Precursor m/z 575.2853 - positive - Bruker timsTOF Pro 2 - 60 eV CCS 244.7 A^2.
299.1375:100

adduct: [2M+Na]+
formula: C15H20N2O3
precursor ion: C30H40N4NaO6+
fragments: 299.1375 C15H20N2NaO3+
